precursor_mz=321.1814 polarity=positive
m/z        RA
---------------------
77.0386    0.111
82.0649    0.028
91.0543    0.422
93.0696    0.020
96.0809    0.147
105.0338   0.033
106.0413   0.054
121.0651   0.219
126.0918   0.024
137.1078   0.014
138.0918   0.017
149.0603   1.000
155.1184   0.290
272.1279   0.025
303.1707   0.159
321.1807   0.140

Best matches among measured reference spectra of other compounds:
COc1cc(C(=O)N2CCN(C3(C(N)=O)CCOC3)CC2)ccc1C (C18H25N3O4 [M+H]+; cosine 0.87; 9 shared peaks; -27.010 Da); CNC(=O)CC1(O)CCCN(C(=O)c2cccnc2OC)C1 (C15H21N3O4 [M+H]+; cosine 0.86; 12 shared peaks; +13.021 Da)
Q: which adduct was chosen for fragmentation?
[M+H]+
Possible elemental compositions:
C17H24N2O4 (+1.6 ppm), C15H26F2N2OS (+2.3 ppm), C15H29O5P (-3.6 ppm), C16H29ClO4 (-4.1 ppm), C18H25FN2S (+5.9 ppm); 27 CHNOPSFCl formulas within 10 ppm
What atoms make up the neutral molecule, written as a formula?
C17H24N2O4
Major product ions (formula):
155.1184 C8H15N2O+, 149.0603 C9H9O2+, 91.0543 C7H7+
Product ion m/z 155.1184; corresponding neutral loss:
C9H10O3
Structure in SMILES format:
CNC(=O)CC1(O)CCCN(C(=O)c2ccc(C)c(OC)c2)C1
Which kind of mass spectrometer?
Bruker timsTOF Pro 2
Energy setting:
stepped 20/40/60 eV
Collision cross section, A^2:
177.3
